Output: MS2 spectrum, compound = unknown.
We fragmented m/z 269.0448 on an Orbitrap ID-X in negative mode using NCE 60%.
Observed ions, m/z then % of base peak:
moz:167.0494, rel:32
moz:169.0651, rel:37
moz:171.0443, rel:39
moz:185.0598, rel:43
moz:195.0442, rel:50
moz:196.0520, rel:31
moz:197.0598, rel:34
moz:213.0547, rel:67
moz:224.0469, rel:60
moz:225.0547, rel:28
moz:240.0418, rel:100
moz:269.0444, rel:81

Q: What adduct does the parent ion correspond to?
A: [M-H]-
Q: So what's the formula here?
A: C15H10O5
Q: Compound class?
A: Phenylpropanoids and polyketides / Isoflavonoids
Q: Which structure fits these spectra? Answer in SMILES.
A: O=c1c(-c2ccc(O)cc2)coc2cc(O)c(O)cc12
Q: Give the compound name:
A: 6,7,4'-Trihydroxyisoflavone
Q: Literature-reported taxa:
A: Capsicum annuum
